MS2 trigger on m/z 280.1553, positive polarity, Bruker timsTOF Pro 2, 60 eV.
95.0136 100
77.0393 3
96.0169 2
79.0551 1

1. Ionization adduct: [M+H]+
2. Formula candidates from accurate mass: C8H18F5N5 (-0.8 ppm), C8H21N7O2S (+1.0 ppm), C15H21NO4 (+3.5 ppm), C13H18FN5O (-5.4 ppm), C15H22ClN3 (-7.9 ppm); 15 CHNOPSFCl formulas within 10 ppm
3. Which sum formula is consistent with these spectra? C15H21NO4
4. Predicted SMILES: CCOC1CC(O)C12CCN(C(=O)c1ccco1)CC2
